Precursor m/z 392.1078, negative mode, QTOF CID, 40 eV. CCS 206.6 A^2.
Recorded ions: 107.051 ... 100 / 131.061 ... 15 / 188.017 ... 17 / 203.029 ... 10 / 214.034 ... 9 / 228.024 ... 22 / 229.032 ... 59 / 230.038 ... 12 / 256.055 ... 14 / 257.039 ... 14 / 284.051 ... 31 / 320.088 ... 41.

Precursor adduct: [M-H]-. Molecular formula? C21H19N3O3S. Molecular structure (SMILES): C(C)(Oc1cccc(C)c1)C(=O)Nc1nc(-c2ccc3c(c2)CC(=O)N3)cs1. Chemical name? 2-(3-methylphenoxy)-N-[4-(2-oxo-2,3-dihydro-1H-indol-5-yl)-1,3-thiazol-2-yl]propanamide.
